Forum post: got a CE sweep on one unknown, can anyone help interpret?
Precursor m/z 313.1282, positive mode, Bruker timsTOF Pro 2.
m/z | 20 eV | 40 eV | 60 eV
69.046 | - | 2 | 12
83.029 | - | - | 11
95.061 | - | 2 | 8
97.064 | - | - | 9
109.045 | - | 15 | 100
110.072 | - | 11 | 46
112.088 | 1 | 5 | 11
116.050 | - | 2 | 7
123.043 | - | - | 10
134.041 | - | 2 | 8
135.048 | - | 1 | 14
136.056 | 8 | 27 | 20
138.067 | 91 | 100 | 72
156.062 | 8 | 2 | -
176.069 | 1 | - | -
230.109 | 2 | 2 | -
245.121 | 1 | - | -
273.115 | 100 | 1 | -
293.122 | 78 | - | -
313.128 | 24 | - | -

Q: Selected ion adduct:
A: [M+H]+
Q: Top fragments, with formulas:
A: 293.122 C14H15F2N4O+, 273.115 C14H14FN4O+, 138.067 C6H8N3O+, 112.088 C5H10N3+
Q: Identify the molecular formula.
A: C14H15F3N4O
Q: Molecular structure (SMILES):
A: Cc1cc(NC(=O)NCC(F)(F)c2cccc(F)c2)nn1C
